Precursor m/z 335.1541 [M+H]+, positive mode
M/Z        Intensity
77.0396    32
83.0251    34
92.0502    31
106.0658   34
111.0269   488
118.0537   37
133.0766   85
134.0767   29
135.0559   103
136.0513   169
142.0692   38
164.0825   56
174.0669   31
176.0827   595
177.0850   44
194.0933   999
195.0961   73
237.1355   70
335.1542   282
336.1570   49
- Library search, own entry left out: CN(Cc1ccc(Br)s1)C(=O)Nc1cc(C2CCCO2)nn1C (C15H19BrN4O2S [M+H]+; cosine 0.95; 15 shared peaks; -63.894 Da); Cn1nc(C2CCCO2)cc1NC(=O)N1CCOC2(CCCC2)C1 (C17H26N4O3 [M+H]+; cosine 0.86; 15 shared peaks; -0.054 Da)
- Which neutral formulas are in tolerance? C17H28Cl2O2 (+0.6 ppm), C16H22N4O2S (+1.4 ppm), C14H24FN2O4P (+3.1 ppm), C9H25ClFN6O2P (+5.7 ppm), C10H22ClF3N6O (-8.2 ppm); 53 CHNOPSFCl formulas within 10 ppm
- Formula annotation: C16H22N4O2S
- Annotated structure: Cc1ccc(CN(C)C(=O)Nc2cc(C3CCCO3)nn2C)s1
- MS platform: Bruker timsTOF Pro 2
- Energy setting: stepped 20/40/60 eV
- CCS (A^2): 181.9
